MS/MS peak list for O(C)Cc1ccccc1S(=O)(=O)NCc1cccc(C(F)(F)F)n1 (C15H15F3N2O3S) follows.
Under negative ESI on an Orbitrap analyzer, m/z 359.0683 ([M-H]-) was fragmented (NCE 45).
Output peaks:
large [> 30 %] | 63.962,64.970,146.022,160.037,168.996,185.028
medium [5–30 %] | 68.995,91.055,116.050,121.029,126.016,156.012
